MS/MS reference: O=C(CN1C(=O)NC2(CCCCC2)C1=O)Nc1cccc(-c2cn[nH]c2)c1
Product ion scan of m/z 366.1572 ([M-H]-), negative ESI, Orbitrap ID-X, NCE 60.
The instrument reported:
<peaks>
41.998 / 63 = CNO-
131.061 / 7 = C8H7N2-
158.072 / 100 = C9H8N3-
164.071 / 10 = C9H10NO2-
167.082 / 31 = C8H11N2O2-
181.098 / 7 = C9H13N2O2-
184.051 / 39 = C10H6N3O-
213.077 / 10 = C11H9N4O-
215.093 / 5 = C11H11N4O-
</peaks>
